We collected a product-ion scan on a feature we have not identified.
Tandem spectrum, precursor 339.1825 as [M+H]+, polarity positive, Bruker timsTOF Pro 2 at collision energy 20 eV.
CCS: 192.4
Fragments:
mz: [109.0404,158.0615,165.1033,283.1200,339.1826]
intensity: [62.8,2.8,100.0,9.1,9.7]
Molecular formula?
C19H22N4O2
Which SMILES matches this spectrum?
Cc1c(C(=O)NCc2ncc(-c3ccccc3)o2)cnn1C(C)(C)C
